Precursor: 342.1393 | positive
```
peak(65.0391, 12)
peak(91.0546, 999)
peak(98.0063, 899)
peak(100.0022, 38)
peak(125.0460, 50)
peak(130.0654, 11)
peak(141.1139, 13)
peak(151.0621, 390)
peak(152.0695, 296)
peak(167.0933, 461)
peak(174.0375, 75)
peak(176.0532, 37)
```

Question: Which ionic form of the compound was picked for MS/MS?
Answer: [M+H]+
Question: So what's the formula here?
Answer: C17H19N5OS
Question: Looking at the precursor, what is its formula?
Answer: C17H20N5OS+
Question: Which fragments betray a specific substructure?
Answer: 91.0546 = benzyl/tropylium
Question: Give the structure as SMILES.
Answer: C(=O)(Nc1nc(C(C)C)nn1C)c1cnc(Cc2ccccc2)s1
Question: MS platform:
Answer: Bruker timsTOF Pro 2
Question: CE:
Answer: 60 eV
Question: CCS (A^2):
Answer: 188.8
